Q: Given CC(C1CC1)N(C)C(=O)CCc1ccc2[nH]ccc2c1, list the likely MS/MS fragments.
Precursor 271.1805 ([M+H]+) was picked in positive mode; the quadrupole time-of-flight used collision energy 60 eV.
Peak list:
abundant (over 30%)	130.066 [C9H8N+]
less abundant (5 to 30%)	103.056, 77.040 [C6H5+]
low abundance (up to 5%)	143.074 [C10H9N+], 128.051 [C9H6N+]
